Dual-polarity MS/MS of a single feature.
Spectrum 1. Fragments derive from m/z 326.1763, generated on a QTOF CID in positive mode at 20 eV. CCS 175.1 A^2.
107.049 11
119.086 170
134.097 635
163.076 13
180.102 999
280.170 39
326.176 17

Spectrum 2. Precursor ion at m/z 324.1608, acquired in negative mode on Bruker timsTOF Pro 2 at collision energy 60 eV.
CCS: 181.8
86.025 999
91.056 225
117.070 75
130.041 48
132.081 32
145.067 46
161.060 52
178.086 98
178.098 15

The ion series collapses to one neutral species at 325.1690 from 326.1763 as [M+H]+, 325.1681 from 324.1608 as [M-H]-.
1. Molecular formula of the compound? C20H23NO3
2. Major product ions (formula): from the [M-H]- precursor, 178.086 C10H12NO2-, 161.060 C10H9O2-, 117.070 C9H9-, 91.056 C7H7-, 86.025 C3H4NO2-
3. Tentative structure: CCc1ccc(CC(=O)NC(C)(Cc2ccccc2)C(=O)O)cc1
4. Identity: 2-[2-(4-ethylphenyl)acetamido]-2-methyl-3-phenylpropanoic acid
